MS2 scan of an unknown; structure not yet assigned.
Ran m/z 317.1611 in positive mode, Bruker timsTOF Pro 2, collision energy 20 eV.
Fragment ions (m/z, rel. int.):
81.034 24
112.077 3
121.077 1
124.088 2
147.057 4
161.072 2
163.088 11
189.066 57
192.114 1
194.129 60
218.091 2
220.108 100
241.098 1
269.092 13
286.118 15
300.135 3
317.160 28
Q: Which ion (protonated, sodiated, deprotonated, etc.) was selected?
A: [M+H]+
Q: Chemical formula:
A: C16H20N4O3
Q: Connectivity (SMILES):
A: c1(C2C(C(=O)NCc3ccco3)CCC(=O)N2C)ccnn1C
